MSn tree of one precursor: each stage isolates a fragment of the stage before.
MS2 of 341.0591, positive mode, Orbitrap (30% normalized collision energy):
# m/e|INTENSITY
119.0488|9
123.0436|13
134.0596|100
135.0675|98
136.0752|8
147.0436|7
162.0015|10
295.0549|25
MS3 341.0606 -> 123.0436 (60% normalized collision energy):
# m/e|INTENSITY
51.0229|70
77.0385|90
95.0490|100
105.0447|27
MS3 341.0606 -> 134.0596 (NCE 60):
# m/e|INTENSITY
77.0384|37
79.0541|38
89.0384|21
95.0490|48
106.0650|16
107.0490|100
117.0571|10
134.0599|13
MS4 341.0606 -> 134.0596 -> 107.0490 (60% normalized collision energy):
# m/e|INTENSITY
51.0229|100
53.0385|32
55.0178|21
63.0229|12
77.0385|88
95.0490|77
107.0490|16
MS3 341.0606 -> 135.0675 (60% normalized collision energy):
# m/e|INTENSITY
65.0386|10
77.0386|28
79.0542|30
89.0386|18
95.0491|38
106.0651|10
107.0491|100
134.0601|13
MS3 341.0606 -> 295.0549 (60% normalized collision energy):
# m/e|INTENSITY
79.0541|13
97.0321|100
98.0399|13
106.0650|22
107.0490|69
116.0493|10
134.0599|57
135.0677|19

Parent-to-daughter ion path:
C14H14FN2O5S+ -(C6H6FNO4S)-> C8H8NO+ -(CHN)-> C7H7O+
C14H14FN2O5S+ -(C6H5FNO4S)-> C8H9NO+
C14H14FN2O5S+ -(CH2O2)-> C13H12FN2O3S+
Adduct: [M+H]+
Formula: C14H13FN2O5S
Smiles: O=C(O)C(Cc1ccc(O)cc1)NS(=O)(=O)c1cncc(F)c1
